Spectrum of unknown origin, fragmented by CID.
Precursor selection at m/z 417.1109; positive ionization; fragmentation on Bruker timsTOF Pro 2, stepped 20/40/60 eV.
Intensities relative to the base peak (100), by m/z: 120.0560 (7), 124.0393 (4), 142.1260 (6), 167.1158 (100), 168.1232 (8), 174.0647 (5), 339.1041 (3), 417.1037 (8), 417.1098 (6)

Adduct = [M+Na]+
Formula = C18H23ClN4O2S
Groups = tertiary amine; urea; benzene ring; morpholine; thiazole; aryl chloride
Smiles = C(C1CN(C(=O)Nc2ncc(Cc3ccccc3Cl)s2)CCO1)N(C)C
